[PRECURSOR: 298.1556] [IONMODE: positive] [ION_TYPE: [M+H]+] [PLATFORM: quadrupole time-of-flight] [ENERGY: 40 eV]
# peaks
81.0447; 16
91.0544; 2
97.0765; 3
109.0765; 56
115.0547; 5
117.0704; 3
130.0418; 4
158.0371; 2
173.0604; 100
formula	C17H19N3O2
smiles	CCc1ccc2occ(C(=O)NCc3nccn3CC)c2c1
